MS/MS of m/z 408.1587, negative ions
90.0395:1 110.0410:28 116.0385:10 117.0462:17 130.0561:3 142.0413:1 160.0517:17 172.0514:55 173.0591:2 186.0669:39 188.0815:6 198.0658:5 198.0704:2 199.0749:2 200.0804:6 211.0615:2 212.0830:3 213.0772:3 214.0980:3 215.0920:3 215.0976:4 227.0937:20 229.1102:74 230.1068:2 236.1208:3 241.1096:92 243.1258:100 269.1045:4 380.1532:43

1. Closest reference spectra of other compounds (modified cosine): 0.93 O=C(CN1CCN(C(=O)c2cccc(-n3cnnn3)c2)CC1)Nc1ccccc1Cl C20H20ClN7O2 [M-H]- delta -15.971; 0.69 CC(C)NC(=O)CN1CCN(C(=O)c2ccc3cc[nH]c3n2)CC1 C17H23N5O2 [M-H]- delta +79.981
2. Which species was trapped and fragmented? [M-H]-
3. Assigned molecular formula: C20H20FN7O2
4. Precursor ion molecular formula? C20H19FN7O2-
5. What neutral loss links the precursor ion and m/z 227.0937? C8H8FN3O
6. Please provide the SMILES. O=C(CN1CCN(C(=O)c2cccc(-n3cnnn3)c2)CC1)Nc1cccc(F)c1
7. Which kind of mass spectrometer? Bruker timsTOF Pro 2
8. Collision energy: 40 eV
9. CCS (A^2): 194.2
